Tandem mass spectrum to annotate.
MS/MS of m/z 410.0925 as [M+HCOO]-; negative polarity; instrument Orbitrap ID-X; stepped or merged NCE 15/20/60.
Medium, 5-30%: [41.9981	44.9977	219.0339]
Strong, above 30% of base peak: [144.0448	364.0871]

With [M+HCOO]- as the ion type, we get M = 410.0925 - 44.9982 = 365.0943.
Of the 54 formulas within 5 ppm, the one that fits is C18H15N5O2S (-1.0 ppm, RDBE 14).
Product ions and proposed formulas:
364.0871 C18H14N5O2S-, loss of formic acid from the adduct (CH2O2)
219.0339 C9H7N4OS-, loss of C10H9NO3
41.9981 CNO-, loss of C18H16N4O3S; cyanate
Matched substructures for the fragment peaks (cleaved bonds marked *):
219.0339 *NC(=O)Cc1csc(-c2ncccn2)n1
The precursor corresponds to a C18H15N5O2S species with structure O=C(Cc1csc(-c2ncccn2)n1)NCc1ccc2c(c1)CC(=O)N2.
